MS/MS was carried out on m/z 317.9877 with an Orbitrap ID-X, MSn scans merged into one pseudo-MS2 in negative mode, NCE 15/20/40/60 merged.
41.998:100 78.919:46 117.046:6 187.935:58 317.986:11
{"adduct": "[M-H]-", "formula": "C13H10BrN3O2", "fragments": "187.935 C5H3BrNO2-; 117.046 C7H5N2-; 78.919 Br-; 41.998 CNO-", "name": "5-BROMO-N-[(1H-INDAZOL-3-YL)METHYL]FURAN-2-CARBOXAMIDE", "smiles": "O=C(NCc1[nH]nc2ccccc12)c1ccc(Br)o1"}
